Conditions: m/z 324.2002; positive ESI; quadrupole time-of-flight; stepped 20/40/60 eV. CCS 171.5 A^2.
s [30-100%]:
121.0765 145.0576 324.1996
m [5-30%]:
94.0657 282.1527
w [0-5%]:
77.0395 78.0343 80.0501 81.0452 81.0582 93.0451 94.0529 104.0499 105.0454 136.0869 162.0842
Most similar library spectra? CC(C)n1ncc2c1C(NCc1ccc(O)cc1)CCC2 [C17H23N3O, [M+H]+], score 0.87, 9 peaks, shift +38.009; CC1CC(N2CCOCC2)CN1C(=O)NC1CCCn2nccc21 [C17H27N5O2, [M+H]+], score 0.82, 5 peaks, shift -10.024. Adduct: [M+H]+. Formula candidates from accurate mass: C13H24F3N5O (-1.1 ppm), C16H23F2N5 (+2.4 ppm), C15H33NO2S2 (-7.3 ppm), C15H25N5O3 (-8.7 ppm); 16 CHNOPSFCl formulas within 10 ppm. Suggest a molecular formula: C16H23F2N5. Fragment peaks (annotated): 282.1527 C13H18F2N5+; 162.0842 C6H10F2N3+; 145.0576 C6H7F2N2+; 121.0765 C7H9N2+; 94.0657 C6H8N+; 93.0451 C5H5N2+; 81.0452 C4H5N2+. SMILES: CC(C)n1ncc2c1C(NCc1cnn(CC(F)F)c1)CCC2.
